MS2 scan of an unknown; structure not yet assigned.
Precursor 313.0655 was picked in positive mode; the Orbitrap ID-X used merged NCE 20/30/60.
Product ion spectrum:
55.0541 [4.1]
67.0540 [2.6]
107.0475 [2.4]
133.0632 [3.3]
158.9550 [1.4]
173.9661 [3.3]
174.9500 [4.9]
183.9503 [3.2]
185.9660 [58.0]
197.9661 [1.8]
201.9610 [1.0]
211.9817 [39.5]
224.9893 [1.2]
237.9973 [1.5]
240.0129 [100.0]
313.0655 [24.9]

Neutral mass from [M+H]+: 313.0655 - 1.0073 = 312.0582 Da.
The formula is C12H17BrN4O (-1.1 ppm, RDBE 6).
Fragment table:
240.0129 C9H11BrN3+, loss of C3H7NO
211.9817 C7H7BrN3+, loss of C5H11NO
185.9660 C5H5BrN3+, loss of C7H13NO
183.9503 C5H3BrN3+, loss of C7H15NO
173.9661 C4H5BrN3+, loss of C8H13NO
133.0632 C7H7N3+, loss of C5H11BrNO
55.0541 C4H7+, loss of C8H11BrN4O
Parts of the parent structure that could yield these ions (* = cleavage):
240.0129 *C1CCN(c2ncc(Br)cn2)CC1
173.9661 *N(*)c1ncc(Br)cn1
Annotation: CC(=O)N(C)C1CCN(c2ncc(Br)cn2)CC1, C12H17BrN4O
